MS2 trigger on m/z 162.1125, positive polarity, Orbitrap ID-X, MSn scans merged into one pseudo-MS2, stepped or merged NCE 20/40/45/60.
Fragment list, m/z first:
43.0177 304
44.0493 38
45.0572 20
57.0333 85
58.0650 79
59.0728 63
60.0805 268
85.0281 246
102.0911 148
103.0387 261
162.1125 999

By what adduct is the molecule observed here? [M]+. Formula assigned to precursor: C7H16NO3+. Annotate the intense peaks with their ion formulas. 103.0387 C4H7O3+; 102.0911 C5H12NO+; 85.0281 C4H5O2+; 60.0805 C3H10N+; 43.0177 C2H3O+. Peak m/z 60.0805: C3H10N+. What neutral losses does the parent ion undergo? C3H9N (trimethylamine) to 103.0387; C2H4O2 (acetic acid) to 102.0911. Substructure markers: 85.0281 = acylcarnitine marker; 60.0805 = protonated trimethylamine; 58.0650 = dimethyliminium. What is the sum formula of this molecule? C7H16NO3+. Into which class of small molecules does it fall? Quaternary ammonium salts. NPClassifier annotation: Fatty acids; Fatty esters; Fatty acyl carnitines. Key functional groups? carboxylic acid, alcohol, quaternary ammonium. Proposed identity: L-carnitine. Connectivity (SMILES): C[N+](C)(C)CC(O)CC(=O)O.
